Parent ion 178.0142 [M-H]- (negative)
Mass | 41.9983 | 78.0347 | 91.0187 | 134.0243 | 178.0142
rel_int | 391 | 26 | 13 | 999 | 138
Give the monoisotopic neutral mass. 179.0219. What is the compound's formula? C8H5NO4. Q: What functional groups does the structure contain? carboxylic acid, benzene ring. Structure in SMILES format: O=C(O)c1cccc2[nH]c(=O)oc12. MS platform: Orbitrap ID-X, MSn scans merged into one pseudo-MS2. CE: merged NCE 20/30/40/60.
